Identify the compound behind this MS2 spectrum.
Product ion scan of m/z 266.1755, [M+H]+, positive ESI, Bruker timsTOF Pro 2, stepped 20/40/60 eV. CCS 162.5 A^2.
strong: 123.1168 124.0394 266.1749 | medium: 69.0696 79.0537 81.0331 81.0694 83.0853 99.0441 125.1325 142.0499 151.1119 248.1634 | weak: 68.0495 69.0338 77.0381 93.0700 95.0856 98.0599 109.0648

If [M+H]+ is correct, the neutral compound is 266.1755 - 1.0073 = 265.1682 Da.
Tolerance 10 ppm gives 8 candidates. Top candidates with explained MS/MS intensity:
C15H23NO3 +1.6 ppm, 85%
C13H25F2NS +2.4 ppm, 40%
C9H24N5O2P +5.5 ppm, 48%
C13H20FN5 -7.7 ppm, 37%
C15H23NO3 (+1.6 ppm, RDBE 5) gives the best fit to the product ions.
The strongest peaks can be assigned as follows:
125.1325 C9H17+, loss of C6H7NO3
124.0394 C6H6NO2+, loss of C9H18O
123.1168 C9H15+, loss of C6H9NO3
81.0694 C6H9+, loss of C9H15NO3
69.0696 C5H9+, loss of C10H15NO3; prenyl cation
Spectrum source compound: CC(C)=CC1C(C(=O)NC2CC(C(=O)O)C2)C1(C)C, C15H23NO3.
